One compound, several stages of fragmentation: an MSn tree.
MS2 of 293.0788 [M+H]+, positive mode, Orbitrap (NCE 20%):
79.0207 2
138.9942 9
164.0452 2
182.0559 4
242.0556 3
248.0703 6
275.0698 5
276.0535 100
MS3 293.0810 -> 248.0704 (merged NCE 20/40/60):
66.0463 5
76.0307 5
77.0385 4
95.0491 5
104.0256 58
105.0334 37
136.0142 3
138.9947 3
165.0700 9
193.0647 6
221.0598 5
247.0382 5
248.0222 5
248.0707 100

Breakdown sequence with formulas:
C13H14ClN4O2+ -(HN2O)-> C13H13ClN2O+
1. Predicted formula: C13H13ClN4O2
2. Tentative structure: c1cc(Cl)ccc1C(=O)Nc1cn(CC)nc1C(N)=O
